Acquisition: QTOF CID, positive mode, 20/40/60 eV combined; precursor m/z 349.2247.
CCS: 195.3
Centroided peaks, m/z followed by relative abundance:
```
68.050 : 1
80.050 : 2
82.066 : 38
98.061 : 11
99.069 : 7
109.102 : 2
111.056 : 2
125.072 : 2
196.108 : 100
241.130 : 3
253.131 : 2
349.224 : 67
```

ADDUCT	[M+H]+
NEUTRAL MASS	348.2161
PRECURSOR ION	C18H29N4O3+
FRAGMENTS	241.130 C10H17N4O3+; 196.108 C9H14N3O2+; 98.061 C5H8NO+; 82.066 C5H8N+
FORMULA	C18H28N4O3
RDBE	7
GROUPS	amide, alcohol, tertiary amine, pyrrolidine, pyrazole
SMILES	Cn1cc(OC2CN(CC(=O)NCCC3=CCCCC3)CC2O)cn1
